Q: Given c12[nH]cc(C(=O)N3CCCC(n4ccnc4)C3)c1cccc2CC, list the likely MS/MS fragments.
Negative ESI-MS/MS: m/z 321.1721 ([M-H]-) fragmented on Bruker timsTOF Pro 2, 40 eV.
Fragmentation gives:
67.030 372 C3H3N2-
143.074 20 C10H9N-
144.082 90 C10H10N-
148.088 25 C8H10N3-
150.103 387 C8H12N3-
170.061 54 C11H8NO-
171.070 42
172.077 31 C11H10NO-
225.103 93 C14H13N2O-
253.135 999 C16H17N2O-
306.148 94 C18H18N4O-
321.171 955 C19H21N4O-
CCS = 194.1
